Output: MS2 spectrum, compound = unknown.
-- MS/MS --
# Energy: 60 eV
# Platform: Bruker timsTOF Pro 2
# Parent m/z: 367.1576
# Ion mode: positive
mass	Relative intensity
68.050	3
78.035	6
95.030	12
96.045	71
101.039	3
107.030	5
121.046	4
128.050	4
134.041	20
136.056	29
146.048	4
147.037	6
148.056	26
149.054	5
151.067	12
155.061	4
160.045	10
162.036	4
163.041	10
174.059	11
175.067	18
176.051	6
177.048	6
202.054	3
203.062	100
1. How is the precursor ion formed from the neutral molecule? [M+H]+
2. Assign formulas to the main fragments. 203.062 C11H8FN2O+, 175.067 C10H8FN2+, 174.059 C10H7FN2+, 96.045 C5H6NO+, 95.030 C6H4F+
3. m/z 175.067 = C10H8FN2+
4. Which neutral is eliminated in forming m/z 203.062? C9H12N2O
5. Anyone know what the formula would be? C20H19FN4O2
6. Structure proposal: Cc1c(C(=O)N2CCC(Oc3cccnc3)C2)cnn1-c1ccc(F)cc1
